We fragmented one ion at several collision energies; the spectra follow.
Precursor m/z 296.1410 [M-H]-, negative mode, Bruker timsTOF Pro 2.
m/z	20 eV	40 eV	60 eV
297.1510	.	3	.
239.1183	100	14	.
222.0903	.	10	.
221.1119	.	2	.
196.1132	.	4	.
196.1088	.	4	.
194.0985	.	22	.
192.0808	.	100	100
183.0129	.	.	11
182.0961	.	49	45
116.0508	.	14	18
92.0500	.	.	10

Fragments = 239.1183 C15H15N2O-; 222.0903 C15H12NO-; 194.0985 C14H12N-; 182.0961 C13H12N-; 116.0508 C8H6N-
Formula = C17H19N3O2
Smiles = CNC(=O)NC(=O)CNc1ccccc1Cc1ccccc1
